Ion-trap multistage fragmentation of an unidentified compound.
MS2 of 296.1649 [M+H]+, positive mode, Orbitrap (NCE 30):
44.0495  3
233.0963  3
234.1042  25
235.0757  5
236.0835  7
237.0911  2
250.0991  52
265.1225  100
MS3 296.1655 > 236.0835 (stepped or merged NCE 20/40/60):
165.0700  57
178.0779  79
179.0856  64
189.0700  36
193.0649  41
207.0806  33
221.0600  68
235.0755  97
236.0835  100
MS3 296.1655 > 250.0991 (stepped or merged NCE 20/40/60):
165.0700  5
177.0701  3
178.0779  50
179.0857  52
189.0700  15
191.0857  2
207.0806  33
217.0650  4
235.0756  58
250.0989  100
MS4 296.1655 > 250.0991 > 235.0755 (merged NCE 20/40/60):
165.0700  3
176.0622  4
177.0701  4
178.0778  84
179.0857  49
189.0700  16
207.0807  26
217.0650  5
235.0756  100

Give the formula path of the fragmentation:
C19H22NO2+ -(C3H10N)-> C16H12O2+
C19H22NO2+ -(C2H8N)-> C17H14O2+ -(CH3)-> C16H11O2+
Question: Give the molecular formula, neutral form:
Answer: C19H21NO2
Question: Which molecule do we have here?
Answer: Nuciferine
Question: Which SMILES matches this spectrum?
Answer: COc1cc2c3c(c1OC)-c1ccccc1CC3N(C)CC2
